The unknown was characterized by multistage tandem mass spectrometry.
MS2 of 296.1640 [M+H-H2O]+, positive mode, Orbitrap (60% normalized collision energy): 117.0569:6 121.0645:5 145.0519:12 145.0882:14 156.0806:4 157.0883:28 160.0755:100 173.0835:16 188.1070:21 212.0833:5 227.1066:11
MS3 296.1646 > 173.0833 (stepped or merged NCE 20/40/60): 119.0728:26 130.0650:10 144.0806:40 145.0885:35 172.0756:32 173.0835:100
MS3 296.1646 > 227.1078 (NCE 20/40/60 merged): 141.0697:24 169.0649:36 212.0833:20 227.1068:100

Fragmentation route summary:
C19H22NO2+ -(C8H11O)-> C11H11NO+
C19H22NO2+ -(C4H7N)-> C15H15O2+
1. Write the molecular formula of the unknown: C19H23NO3
2. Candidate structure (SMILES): COc1ccc(C(O)(c2ccc(OC)cc2)C2CCCN2)cc1
